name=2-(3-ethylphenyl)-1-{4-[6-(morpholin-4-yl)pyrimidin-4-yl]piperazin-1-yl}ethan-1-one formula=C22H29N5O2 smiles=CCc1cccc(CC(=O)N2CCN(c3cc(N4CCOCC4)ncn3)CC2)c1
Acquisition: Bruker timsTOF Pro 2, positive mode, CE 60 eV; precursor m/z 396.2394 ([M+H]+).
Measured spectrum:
207.1246 100 C10H15N4O+
119.0864 66 C9H11+
163.0983 21 C8H11N4+
181.1093 13 C8H13N4O+
250.1672 13 C12H20N5O+
233.1403 10 C12H17N4O+
91.0551 10 C7H7+
117.0705 9 C9H9+
Ion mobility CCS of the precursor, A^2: 195.4
